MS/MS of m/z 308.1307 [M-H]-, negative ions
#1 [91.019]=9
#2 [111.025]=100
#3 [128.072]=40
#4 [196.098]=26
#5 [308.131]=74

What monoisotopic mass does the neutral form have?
309.1376
Candidate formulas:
C16H20FNO4 (+1.1 ppm), C12H19N7OS (+2.6 ppm), C11H21ClFN5O2 (+3.9 ppm), C17H21F2NS (+5.5 ppm), C14H28ClNS2 (+9.1 ppm); 31 CHNOPSFCl formulas within 10 ppm
Candidate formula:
C16H20FNO4
Annotated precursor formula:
C16H19FNO4-
What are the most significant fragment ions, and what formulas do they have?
196.098 C10H14NO3-, 128.072 C6H10NO2-, 111.025 C6H4FO-, 91.019 C6H3O-
Identify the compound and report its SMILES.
CC1(C(=O)O)CCN(C(=O)CCCOc2cccc(F)c2)C1
Which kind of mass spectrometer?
Bruker timsTOF Pro 2
Energy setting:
20/40/60 eV combined
CCS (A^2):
172.7
